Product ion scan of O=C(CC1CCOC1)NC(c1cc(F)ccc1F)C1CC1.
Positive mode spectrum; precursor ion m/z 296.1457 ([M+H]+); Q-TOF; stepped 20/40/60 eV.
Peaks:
69.0330|140
77.0391|43
127.0358|999
130.0862|38
139.0358|51
149.0748|51
151.0363|39
167.0670|719
168.0643|39
184.0935|202
296.1453|378
CCS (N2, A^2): 167.5
